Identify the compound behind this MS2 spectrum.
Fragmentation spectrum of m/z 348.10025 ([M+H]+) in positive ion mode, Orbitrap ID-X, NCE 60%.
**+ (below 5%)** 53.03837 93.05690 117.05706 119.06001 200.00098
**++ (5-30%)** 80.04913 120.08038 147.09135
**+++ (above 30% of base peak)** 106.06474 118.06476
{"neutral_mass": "347.0940", "precursor_ion": "C16H18N3O4S+", "fragments": "147.09135 C9H11N2+, 118.06476 C8H8N+, 106.06474 C7H8N+", "formula": "C16H17N3O4S", "rdbe": "10", "groups": "nitro; sulfonamide; benzene ring; pyridine; pyrrolidine", "smiles": "Cc1cccc([N+](=O)[O-])c1S(=O)(=O)N1CCC(c2ccccn2)C1"}
